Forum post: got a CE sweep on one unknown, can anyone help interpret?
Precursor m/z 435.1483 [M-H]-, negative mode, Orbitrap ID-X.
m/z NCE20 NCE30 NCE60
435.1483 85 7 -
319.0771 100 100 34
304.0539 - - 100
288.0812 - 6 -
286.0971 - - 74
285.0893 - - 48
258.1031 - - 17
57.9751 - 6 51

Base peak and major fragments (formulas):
304.0539 C17H10N3OS-, 258.1031 C17H12N3-, 57.9751 CNS-
Identify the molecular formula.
C23H24N4O3S
Molecular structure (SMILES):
COCCNC(=O)CSc1nc2c([nH]c3ccccc32)c(=O)n1-c1cccc(C)c1C
